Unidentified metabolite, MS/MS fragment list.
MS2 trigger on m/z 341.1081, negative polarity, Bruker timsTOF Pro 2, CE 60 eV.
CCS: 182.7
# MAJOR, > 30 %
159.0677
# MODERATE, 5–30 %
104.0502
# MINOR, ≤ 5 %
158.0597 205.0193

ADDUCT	[M-H]-
FORMULA	C17H18N4O2S
RDBE	11
GROUPS	sulfonamide; benzene ring; pyridine; pyrazole
SMILES	CC(CS(=O)(=O)Nc1cc(-c2ccncc2)n[nH]1)c1ccccc1
